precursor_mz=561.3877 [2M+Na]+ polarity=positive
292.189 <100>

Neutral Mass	269.1991
Formula	C15H27NO3
Instrument	Bruker timsTOF Pro 2
Collision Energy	20 eV
Ccs	224.4
